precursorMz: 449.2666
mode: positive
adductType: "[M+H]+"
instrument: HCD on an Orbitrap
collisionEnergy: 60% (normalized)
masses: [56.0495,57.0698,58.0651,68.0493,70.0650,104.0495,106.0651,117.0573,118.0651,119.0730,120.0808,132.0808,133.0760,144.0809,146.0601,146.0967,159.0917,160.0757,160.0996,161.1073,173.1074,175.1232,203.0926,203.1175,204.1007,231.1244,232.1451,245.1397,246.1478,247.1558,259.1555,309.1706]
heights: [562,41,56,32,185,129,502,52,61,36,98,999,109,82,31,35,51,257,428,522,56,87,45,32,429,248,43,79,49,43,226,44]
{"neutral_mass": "448.2587", "formula": "C25H32N6O2", "rdbe": "13", "smiles": "c1cccc(N2CCN(C(=O)COc3cc(C(C)(C)C)nn3-c3nc(C)cc(C)n3)CC2)c1"}
